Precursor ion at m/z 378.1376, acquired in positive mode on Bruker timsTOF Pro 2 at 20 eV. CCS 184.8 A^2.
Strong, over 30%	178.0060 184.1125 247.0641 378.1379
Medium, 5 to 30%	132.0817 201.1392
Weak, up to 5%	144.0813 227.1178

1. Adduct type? [M+H]+
2. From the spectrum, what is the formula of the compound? C22H20ClN3O
3. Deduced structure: O=C(c1[nH]c2ccccc2c1Cl)N1CCC(c2cn(C)c3ccccc23)C1
